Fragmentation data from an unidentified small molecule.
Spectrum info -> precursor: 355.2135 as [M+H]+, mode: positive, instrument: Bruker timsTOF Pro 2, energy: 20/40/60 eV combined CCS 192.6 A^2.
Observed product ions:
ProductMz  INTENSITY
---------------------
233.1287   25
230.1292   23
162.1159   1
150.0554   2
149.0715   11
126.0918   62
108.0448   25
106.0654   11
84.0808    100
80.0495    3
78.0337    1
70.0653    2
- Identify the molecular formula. C20H26N4O2
- Deduced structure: CC(=O)N1CCCCC1c1ccc(C(=O)NC(C)c2ccccn2)n1C
